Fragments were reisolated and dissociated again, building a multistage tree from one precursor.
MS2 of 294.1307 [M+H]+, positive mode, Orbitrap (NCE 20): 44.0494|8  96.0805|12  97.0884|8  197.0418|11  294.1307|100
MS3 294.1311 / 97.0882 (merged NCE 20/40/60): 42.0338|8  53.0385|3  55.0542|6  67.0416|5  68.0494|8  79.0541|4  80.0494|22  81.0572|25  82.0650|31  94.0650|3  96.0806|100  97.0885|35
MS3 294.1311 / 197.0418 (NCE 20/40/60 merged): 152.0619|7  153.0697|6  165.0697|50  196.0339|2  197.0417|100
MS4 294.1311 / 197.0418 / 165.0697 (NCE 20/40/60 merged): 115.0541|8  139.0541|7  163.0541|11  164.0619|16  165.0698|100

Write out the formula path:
C19H20NS+, minus C13H9S gives C6H11N+
C19H20NS+, minus C6H11N gives C13H9S+, minus S gives C13H9+
Empirical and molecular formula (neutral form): C19H19NS
Compound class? 1-benzothiopyrans
Library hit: pimethixene
Suggested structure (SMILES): CN1CCC(=C2c3ccccc3Sc3ccccc32)CC1
